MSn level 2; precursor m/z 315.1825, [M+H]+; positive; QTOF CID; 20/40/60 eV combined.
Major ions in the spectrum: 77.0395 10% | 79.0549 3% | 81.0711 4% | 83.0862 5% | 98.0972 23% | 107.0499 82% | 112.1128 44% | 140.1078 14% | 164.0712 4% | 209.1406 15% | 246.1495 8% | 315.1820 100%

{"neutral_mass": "314.1743", "precursor_ion": "C17H23N4O2+", "fragments": "112.1128 C7H14N+; 107.0499 C7H7O+; 98.0972 C6H12N+", "diagnostic_ions": "107.0499 = hydroxybenzyl; 77.0395 = phenyl", "formula": "C17H22N4O2", "rdbe": "9", "groups": "amide; phenol; benzene ring", "smiles": "O=C(Cn1ccnn1)N(Cc1ccc(O)cc1)C1CCCCC1", "name": "N-cyclohexyl-N-[(4-hydroxyphenyl)methyl]-2-(1H-1,2,3-triazol-1-yl)acetamide"}
